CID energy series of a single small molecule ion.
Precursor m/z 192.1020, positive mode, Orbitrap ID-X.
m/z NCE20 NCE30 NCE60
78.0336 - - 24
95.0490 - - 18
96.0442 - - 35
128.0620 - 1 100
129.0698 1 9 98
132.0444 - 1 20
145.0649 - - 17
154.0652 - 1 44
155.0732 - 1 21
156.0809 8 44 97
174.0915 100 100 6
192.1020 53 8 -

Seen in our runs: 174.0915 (C11H12NO+) tops the low-energy scan, 128.0620 (C10H8+) tops the high-energy scan.
ADDUCT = [M+H]+
FRAGMENTS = 174.0915 C11H12NO+; 156.0809 C11H10N+; 155.0732 C11H9N+; 145.0649 C10H9O+; 132.0444 C8H6NO+; 129.0698 C10H9+; 128.0620 C10H8+; 95.0490 C6H7O+
FORMULA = C11H13NO2
SMILES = O=C(O)c1ccccc1N1CCCC1
